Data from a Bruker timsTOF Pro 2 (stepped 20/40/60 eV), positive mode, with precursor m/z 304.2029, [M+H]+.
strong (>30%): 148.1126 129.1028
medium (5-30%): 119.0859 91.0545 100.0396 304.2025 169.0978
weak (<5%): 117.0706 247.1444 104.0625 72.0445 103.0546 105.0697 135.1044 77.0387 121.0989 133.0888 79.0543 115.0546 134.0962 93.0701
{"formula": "C17H25N3O2", "smiles": "Cc1cc(C)c(NCC(=O)N(C)CC(=O)NC2CC2)c(C)c1", "name": "N-[(cyclopropylcarbamoyl)methyl]-N-methyl-2-[(2,4,6-trimethylphenyl)amino]acetamide"}
